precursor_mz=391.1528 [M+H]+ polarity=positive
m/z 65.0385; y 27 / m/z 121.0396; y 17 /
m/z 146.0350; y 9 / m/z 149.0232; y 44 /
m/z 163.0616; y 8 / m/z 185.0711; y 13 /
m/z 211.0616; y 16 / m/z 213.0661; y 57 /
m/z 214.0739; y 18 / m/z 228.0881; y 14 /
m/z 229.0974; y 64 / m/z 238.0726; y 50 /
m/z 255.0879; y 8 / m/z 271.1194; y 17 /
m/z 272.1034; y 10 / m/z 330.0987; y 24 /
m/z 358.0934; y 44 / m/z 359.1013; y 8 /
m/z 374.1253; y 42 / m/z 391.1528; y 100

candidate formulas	C14H28FO9P (+0.1 ppm), C13H24F2N2O9 (+1.4 ppm), C20H18N6O3 (+3.8 ppm), C18H20F2N6S (+4.4 ppm); 68 CHNOPSFCl formulas within 5 ppm
formula	C20H18N6O3
class	Diazines / Pyrimidines and pyrimidine derivatives
name	BAY 61-3606
smiles	COc1ccc(-c2cc3nccn3c(Nc3ncccc3C(N)=O)n2)cc1OC
instrument	Orbitrap ID-X, MSn scans merged into one pseudo-MS2
collision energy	NCE 20/30/40/45/60 merged
